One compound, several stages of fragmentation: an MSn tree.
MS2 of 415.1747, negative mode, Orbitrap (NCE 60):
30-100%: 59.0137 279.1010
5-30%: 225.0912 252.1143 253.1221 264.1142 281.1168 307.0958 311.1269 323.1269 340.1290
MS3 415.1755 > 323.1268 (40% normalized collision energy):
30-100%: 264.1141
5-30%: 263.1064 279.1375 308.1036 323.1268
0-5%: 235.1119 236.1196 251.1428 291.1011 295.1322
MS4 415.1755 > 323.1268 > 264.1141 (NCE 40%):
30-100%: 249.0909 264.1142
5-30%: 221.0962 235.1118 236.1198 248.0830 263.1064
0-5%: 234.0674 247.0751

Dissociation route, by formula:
C23H27O7- -(C3H8O3)-> C20H19O4- -(C2H3O2)-> C18H16O2-
1. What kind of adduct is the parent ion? [M-H]-
2. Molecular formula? C23H28O7
3. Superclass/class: Steroids and steroid derivatives
4. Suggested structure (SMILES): CC(C)c1cc(O)c2c(c1)C(O)C(OC(C)=O)C1C(C)(C(=O)OC)C(=O)C=CC21C
5. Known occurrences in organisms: Leonurus sibiricus, Chaiturus marrubiastrum
